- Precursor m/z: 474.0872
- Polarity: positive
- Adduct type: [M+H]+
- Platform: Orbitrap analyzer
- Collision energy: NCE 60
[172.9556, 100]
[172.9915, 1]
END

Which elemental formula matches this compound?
C24H21Cl2NO5
What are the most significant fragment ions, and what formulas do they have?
172.9556 C7H3Cl2O+
Functional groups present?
carboxylic acid, amide, methoxy, benzene ring, aryl chloride
Report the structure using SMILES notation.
COc1cccc(OC)c1-c1ccc(CC(NC(=O)c2c(Cl)cccc2Cl)C(=O)O)cc1
